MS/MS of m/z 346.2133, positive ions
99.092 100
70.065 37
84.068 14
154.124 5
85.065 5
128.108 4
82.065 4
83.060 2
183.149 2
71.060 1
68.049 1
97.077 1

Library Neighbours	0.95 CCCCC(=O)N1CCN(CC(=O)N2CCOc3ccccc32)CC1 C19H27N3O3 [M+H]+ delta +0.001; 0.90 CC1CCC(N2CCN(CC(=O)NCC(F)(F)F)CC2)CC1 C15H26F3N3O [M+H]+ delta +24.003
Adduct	[M+H]+
Formula	C19H27N3O3
Precursor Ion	C19H28N3O3+
Groups	amide, tertiary amine, benzene ring, piperazine
Smiles	CC(C)CC(=O)N1CCN(CC(=O)N2CCOc3ccccc32)CC1
Instrument	Bruker timsTOF Pro 2
Collision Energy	60 eV
Ccs	192.2
